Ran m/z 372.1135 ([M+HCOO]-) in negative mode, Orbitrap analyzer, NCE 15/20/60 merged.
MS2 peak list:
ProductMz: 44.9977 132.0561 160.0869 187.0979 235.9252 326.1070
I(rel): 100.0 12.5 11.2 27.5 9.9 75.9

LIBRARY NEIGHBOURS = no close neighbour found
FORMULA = C16H17N5OS
FRAGMENTS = 326.1070 C16H16N5OS-; 132.0561 C7H6N3-
RDBE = 11
SMILES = Cc1cc2ncc3c(n2n1)CCN(C(=O)NCc1cccs1)C3
